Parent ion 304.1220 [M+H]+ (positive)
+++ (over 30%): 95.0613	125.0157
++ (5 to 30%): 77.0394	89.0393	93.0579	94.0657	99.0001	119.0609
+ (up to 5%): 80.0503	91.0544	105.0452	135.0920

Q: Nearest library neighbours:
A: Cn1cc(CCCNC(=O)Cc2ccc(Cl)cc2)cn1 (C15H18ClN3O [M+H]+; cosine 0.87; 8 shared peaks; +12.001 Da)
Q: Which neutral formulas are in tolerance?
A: C13H19ClFN3O2 (-0.9 ppm), C10H22FNO6S (-1.5 ppm), C16H18ClN3O (+2.9 ppm); 35 CHNOPSFCl formulas within 10 ppm
Q: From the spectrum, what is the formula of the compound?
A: C16H18ClN3O
Q: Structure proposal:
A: Cn1cc(CC2CN(C(=O)Cc3ccc(Cl)cc3)C2)cn1
Q: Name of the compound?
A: 2-(4-chlorophenyl)-1-{3-[(1-methyl-1H-pyrazol-4-yl)methyl]azetidin-1-yl}ethan-1-one
Q: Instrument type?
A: Bruker timsTOF Pro 2
Q: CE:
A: 60 eV
Q: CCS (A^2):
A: 166.0
